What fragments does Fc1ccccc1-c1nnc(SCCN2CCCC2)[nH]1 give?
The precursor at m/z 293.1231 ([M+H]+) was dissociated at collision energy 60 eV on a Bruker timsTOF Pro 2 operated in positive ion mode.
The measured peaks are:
(98.097 | 44) (C6H12N+);(102.035 | 36);(121.033 | 13);(122.041 | 100);(130.040 | 9);(164.062 | 6) (C8H7FN3+);(166.013 | 7);(196.035 | 11) (C8H7FN3S+)
